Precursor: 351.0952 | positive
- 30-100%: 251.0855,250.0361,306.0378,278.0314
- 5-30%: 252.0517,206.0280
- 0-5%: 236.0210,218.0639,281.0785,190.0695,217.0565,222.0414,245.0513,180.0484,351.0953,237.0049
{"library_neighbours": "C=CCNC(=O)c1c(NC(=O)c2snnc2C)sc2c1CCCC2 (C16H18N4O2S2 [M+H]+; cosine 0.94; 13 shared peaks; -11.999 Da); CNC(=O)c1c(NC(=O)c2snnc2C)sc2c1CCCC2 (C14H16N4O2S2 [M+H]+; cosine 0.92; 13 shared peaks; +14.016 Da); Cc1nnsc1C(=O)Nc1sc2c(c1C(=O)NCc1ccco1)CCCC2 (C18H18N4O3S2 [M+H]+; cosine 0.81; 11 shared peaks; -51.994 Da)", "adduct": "[M+H]+", "candidate_formulas": "C15H18N4O2S2 (+2.3 ppm), C11H19Cl2F3N4O (-2.5 ppm), C11H18ClF3N2O5 (+6.5 ppm), C17H19ClN2O2S (+6.7 ppm), C13H17F3N4S2 (+9.3 ppm); 117 CHNOPSFCl formulas within 10 ppm", "formula": "C15H18N4O2S2", "smiles": "CCNC(=O)c1c(NC(=O)c2snnc2C)sc2c1CCCC2", "instrument": "Bruker timsTOF Pro 2", "collision_energy": "20 eV", "ccs": "184.6"}
